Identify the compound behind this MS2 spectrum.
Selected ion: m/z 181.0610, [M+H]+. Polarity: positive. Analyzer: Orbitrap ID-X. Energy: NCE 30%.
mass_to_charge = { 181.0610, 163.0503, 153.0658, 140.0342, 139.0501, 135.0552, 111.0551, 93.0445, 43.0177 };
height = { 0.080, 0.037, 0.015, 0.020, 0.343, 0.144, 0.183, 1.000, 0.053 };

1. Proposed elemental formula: C8H8N2O3
2. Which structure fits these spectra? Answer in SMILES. CC(=O)Nc1cccc(C(=O)O)n1
3. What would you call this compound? 6-Acetamidopicolinic acid
